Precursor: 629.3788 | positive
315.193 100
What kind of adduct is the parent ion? [2M+H]+. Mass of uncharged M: 314.1855. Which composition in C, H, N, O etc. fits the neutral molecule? C16H22N6O. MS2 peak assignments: 315.193 C16H23N6O+. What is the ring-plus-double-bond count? 9. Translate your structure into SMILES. CC(C)c1nnc2n1CCN(C(=O)c1ccnc(N(C)C)c1)C2. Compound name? N,N-dimethyl-4-[3-(propan-2-yl)-5H,6H,7H,8H-[1,2,4]triazolo[4,3-a]pyrazine-7-carbonyl]pyridin-2-amine. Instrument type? Bruker timsTOF Pro 2. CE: 40 eV. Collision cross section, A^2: 252.8.
